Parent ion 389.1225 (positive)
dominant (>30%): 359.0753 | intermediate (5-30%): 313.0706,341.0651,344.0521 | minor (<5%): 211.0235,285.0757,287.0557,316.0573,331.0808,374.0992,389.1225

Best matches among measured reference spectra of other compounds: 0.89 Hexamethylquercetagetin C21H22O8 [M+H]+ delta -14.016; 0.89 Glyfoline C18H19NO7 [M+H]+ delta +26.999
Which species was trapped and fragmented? [M+H]+
Candidate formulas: C14H27ClFN2O3PS (-0.1 ppm), C20H20O8 (-1.5 ppm), C13H20N6O6S (-3.3 ppm), C18H20ClF3N2O2 (-3.4 ppm); 82 CHNOPSFCl formulas within 5 ppm
Empirical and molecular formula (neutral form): C20H20O8
Note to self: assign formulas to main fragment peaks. 374.0992 C19H18O8+; 359.0753 C18H15O8+; 341.0651 C18H13O7+; 313.0706 C17H13O6+
NEUTRAL_LOSSES: CH3 (a methyl radical) to 374.0992
Assigned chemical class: Phenylpropanoids and polyketides / Flavonoids
In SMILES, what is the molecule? COc1ccc(-c2cc(=O)c3c(OC)c(OC)c(OC)c(OC)c3o2)cc1O
State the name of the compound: 3'-Demethylnobiletin
Family-level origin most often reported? Rutaceae
Which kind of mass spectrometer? Orbitrap ID-X
Collision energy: 45% (normalized)
